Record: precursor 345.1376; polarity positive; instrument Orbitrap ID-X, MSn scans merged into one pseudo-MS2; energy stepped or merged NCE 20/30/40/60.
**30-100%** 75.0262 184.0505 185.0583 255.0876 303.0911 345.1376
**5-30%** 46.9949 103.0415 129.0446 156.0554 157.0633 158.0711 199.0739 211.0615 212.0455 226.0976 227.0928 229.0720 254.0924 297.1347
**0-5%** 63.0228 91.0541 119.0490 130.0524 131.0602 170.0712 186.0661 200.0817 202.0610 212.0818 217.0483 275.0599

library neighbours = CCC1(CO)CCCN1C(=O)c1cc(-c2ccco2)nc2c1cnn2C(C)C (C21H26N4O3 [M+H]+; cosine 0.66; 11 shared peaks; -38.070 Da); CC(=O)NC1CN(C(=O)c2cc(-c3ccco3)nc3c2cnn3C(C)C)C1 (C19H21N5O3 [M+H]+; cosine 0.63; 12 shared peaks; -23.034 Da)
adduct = [M+H]+
neutral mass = 344.1307
formula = C17H20N4O2S
precursor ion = C17H21N4O2S+
fragments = 303.0911 C14H15N4O2S+, 255.0876 C13H11N4O2+, 229.0720 C11H9N4O2+, 227.0928 C12H11N4O+, 199.0739 C11H9N3O+, 185.0583 C10H7N3O+, 184.0505 C10H6N3O+, 75.0262 C3H7S+
smiles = CSCCNC(=O)c1cc(-c2ccco2)nc2c1cnn2C(C)C
